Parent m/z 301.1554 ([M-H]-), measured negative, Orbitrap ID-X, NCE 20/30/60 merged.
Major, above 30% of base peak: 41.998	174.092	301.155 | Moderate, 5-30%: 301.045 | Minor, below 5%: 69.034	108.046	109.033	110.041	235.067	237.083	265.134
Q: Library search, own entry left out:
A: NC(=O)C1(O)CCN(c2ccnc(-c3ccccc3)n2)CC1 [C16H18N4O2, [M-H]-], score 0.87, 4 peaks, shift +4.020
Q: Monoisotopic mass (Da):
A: 302.1630
Q: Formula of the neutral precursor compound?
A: C17H22N2O3
Q: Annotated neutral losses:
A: H4O2 (two waters) to 265.134
Q: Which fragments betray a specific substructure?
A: 41.998 = cyanate
Q: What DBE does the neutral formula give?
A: 8
Q: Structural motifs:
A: amide, alcohol, benzene ring, piperidine
Q: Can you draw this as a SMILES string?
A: NC(=O)C1(O)CCN(C(=O)C2(Cc3ccccc3)CC2)CC1
